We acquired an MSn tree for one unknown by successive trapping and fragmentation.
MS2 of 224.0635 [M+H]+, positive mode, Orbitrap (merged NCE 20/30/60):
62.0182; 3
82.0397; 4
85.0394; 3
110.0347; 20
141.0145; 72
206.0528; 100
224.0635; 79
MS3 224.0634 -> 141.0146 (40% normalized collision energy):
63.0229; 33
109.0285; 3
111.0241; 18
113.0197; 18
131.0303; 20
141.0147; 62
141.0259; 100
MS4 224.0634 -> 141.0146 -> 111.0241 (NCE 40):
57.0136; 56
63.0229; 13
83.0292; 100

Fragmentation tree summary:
C10H8F2N3O+ -(C3H5N3)-> C7H3F2O+
1. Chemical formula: C10H7F2N3O
2. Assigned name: CRAC intermediate 1
3. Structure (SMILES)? O=C(Nc1ccn[nH]1)c1c(F)cccc1F
